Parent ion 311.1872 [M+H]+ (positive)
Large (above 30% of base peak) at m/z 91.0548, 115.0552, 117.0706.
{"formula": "C18H22N4O", "fragments": "117.0706 C9H9+, 115.0552 C9H7+, 91.0548 C7H7+", "rdbe": "10", "smiles": "O=C(N1CCCC(Cn2cncn2)C1)C1(c2ccccc2)CC1", "name": "1-(1-phenylcyclopropanecarbonyl)-3-[(1H-1,2,4-triazol-1-yl)methyl]piperidine", "instrument": "Bruker timsTOF Pro 2", "collision_energy": "60 eV", "ccs": "172.8"}
